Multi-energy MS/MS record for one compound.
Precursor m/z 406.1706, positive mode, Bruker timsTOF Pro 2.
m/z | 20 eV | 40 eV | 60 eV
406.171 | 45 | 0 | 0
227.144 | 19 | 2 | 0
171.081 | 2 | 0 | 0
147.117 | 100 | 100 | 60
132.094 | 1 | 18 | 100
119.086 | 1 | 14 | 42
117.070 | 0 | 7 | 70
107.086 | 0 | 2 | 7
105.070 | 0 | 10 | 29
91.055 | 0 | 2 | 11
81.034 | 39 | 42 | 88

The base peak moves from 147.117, C11H15+, at the lowest energy to 132.094, C10H12+, at the highest.
{"adduct": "[M+H]+", "fragments": "147.117 C11H15+; 132.094 C10H12+; 119.086 C9H11+; 117.070 C9H9+; 91.055 C7H7+; 81.034 C5H5O+", "formula": "C22H23N5OS", "smiles": "CC(C)(C)c1ccc(CSc2nnc(-c3cnccn3)n2Cc2ccco2)cc1"}
